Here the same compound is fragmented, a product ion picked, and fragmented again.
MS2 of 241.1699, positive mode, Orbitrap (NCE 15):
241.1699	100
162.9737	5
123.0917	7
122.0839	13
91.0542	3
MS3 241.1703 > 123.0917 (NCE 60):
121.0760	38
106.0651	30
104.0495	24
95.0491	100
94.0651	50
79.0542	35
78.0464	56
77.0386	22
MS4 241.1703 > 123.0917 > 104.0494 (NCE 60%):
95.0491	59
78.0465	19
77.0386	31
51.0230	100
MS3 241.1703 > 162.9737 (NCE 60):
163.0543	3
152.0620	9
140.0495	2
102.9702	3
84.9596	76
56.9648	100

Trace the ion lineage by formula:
C16H21N2+ -(C9H10)-> C7H11N2+ -(H5N)-> C7H6N+
How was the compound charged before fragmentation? [M+H]+
Top-ranked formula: C16H20N2
What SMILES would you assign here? Cc1ccc(NCCCc2ccccc2)c(N)c1
Identified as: JSH-23
